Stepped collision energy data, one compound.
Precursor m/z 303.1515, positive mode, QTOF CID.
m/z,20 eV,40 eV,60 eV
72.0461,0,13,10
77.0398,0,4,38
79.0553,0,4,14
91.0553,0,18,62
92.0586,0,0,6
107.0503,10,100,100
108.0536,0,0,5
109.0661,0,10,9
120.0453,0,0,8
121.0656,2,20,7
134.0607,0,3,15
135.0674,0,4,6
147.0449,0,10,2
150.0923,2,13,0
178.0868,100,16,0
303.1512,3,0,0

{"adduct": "[M+H]+", "fragments": "178.0868 C10H12NO2+, 147.0449 C9H7O2+, 72.0461 C3H6NO+", "formula": "C17H19FN2O2", "smiles": "c1ccc(OCC(=O)NC)c(CNc2cc(C)ccc2F)c1"}
